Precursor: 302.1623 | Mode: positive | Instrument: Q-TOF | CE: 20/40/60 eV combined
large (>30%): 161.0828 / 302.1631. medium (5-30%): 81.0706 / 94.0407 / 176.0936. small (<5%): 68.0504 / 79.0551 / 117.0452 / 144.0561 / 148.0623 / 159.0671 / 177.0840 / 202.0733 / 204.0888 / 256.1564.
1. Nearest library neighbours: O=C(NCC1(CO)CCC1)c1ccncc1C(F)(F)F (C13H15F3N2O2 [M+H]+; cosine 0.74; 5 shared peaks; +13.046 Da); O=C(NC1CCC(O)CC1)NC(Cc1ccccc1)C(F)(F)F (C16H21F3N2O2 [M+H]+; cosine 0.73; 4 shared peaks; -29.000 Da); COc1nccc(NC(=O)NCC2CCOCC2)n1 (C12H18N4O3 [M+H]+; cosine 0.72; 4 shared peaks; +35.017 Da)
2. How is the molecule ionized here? [M+H]+
3. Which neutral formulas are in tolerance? C7H21ClFN9O (+2.9 ppm), C9H21F2N5O4 (-3.8 ppm), C15H19N5O2 (+3.8 ppm), C14H23NO6 (+8.3 ppm); 22 CHNOPSFCl formulas within 10 ppm
4. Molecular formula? C15H19N5O2
5. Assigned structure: CC1(C)CCC(c2nc(-c3cnc(C4CC4)nc3N)no2)O1
6. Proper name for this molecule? 2-cyclopropyl-5-[5-(5,5-dimethyloxolan-2-yl)-1,2,4-oxadiazol-3-yl]pyrimidin-4-amine
